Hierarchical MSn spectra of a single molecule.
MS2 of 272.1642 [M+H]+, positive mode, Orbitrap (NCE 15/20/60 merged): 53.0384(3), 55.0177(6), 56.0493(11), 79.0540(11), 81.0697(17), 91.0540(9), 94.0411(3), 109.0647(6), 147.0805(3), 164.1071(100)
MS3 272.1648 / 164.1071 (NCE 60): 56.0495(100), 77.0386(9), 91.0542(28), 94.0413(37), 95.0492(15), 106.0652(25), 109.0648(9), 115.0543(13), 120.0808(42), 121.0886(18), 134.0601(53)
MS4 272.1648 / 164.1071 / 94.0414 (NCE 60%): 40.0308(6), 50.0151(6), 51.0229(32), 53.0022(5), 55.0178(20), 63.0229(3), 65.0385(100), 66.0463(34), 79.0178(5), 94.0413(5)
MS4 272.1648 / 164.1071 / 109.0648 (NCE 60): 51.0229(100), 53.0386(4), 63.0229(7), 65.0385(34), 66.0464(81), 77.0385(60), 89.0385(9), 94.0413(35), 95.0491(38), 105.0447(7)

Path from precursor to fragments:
C17H22NO2+, minus C7H8O gives C10H14NO+, minus C4H8N gives C6H6O+
C17H22NO2+, minus C7H8O gives C10H14NO+, minus C3H5N gives C7H9O+
Molecular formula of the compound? C17H21NO2
Identify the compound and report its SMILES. COc1ccc(C2(NC(=O)C3CC3C3CC3)CC2)cc1
